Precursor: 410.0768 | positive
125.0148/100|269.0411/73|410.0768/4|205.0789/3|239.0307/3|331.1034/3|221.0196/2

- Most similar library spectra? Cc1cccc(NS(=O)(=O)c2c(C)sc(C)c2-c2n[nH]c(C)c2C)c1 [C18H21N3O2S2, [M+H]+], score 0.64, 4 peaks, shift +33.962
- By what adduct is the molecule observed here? [M+H]+
- Elemental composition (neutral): C18H20ClN3O2S2
- Key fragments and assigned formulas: 269.0411 C11H13N2O2S2+; 205.0789 C11H13N2S+; 125.0148 C7H6Cl+
- Neutral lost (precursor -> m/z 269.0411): C7H8ClN
- Into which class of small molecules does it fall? Halobenzenes
- Please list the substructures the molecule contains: sulfonamide; benzene ring; thiophene; pyrazole; aryl chloride
- Deduced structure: Cc1[nH]nc(-c2c(C)sc(C)c2S(=O)(=O)NCc2ccc(Cl)cc2)c1C
- Library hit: N-[(4-CHLOROPHENYL)METHYL]-4-(3,4-DIMETHYL-1H-PYRAZOL-5-YL)-2,5-DIMETHYLTHIOPHENE-3-SULFONAMIDE
- MS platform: Orbitrap ID-X
- Collision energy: 30% (normalized)
